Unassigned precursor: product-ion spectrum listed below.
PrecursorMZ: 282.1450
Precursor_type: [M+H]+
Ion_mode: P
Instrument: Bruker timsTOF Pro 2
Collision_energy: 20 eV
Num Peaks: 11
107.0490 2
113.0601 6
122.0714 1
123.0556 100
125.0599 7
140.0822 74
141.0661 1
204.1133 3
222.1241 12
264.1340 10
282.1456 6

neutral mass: 281.1376
precursor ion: C13H20N3O4+
fragments: 222.1241 C11H16N3O2+, 140.0822 C6H10N3O+, 123.0556 C6H7N2O+
neutral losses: C2H4O2 (acetic acid) to 222.1241
formula: C13H19N3O4
smiles: CCn1ccc(C(=O)NC2(CC(=O)O)CCOCC2)n1
